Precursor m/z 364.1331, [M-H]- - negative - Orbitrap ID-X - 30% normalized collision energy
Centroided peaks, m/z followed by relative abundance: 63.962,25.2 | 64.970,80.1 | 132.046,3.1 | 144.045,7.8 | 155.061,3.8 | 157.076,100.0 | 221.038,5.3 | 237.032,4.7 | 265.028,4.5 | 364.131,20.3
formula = C17H23N3O4S
smiles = CC1CCN(S(=O)(=O)NC(Cc2c[nH]c3ccccc23)C(=O)O)CC1
